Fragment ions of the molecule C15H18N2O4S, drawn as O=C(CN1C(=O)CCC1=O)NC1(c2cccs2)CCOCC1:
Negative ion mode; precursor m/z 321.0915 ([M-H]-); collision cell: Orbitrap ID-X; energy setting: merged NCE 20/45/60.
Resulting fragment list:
- moz: 321.0921 abundance: 1.00
- moz: 207.0761 abundance: 0.20
- moz: 141.9962 abundance: 0.06
- moz: 113.0155 abundance: 0.06
- moz: 112.0397 abundance: 0.13
- moz: 109.0400 abundance: 0.13
- moz: 98.0241 abundance: 0.41
- moz: 97.0401 abundance: 0.08
- moz: 84.0084 abundance: 0.14
- moz: 82.9954 abundance: 0.36
- moz: 41.9981 abundance: 0.08
